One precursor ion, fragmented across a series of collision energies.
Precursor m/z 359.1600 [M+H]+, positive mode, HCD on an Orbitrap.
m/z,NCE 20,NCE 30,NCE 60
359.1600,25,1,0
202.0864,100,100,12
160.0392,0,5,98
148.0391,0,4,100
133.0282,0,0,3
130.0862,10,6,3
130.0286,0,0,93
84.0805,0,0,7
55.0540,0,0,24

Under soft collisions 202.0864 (C12H12NO2+) leads; under hard collisions 148.0391 (C8H6NO2+) leads.
1. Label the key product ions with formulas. 202.0864 C12H12NO2+; 160.0392 C9H6NO2+; 148.0391 C8H6NO2+; 130.0862 C6H12NO2+; 130.0286 C8H4NO+; 55.0540 C4H7+
2. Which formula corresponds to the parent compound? C19H22N2O5
3. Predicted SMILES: CC(C)C(C(=O)N1CCC(C)(C(=O)O)C1)N1C(=O)c2ccccc2C1=O
